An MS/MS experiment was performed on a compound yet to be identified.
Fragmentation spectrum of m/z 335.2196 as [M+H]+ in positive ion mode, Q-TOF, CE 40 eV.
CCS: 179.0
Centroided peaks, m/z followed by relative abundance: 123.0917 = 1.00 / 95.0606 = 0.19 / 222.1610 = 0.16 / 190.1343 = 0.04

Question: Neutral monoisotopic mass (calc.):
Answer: 334.2117
Question: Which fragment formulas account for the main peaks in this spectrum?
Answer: 222.1610 C12H20N3O+; 123.0917 C7H11N2+; 95.0606 C5H7N2+
Question: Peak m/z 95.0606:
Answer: C5H7N2+
Question: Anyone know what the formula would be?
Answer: C16H26N6O2
Question: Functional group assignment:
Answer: methoxy; tertiary amine; pyrrolidine; pyrazole
Question: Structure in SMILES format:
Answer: CCn1cc(CCN2CC(OC)CC2c2n[nH]c(=O)n2CC)cn1
